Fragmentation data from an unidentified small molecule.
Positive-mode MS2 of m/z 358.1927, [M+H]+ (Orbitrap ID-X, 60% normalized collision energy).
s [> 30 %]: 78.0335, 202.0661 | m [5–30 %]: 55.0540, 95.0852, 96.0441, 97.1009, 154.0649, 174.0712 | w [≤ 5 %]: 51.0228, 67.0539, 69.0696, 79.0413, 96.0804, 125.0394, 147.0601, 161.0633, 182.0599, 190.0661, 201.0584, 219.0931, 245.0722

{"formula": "C20H24FN3O2", "groups": "amide; primary amine; benzene ring; pyridine; aryl fluoride", "smiles": "CC1(N)CCCCC1C(=O)NCc1ccc(Oc2cccnc2)c(F)c1"}
